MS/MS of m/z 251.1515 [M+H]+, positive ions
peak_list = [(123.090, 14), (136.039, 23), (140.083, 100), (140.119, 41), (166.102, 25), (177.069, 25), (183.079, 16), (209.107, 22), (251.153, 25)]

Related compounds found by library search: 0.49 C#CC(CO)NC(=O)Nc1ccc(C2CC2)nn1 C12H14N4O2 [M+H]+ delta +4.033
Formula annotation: C12H18N4O2
Which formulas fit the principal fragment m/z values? 209.107 C9H13N4O2+; 140.083 C6H10N3O+
Candidate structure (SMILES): CC(NC(=O)NCc1noc(C2CC2)n1)C1CC1
Which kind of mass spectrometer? Bruker timsTOF Pro 2
Collision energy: 20 eV
Collision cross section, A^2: 154.8
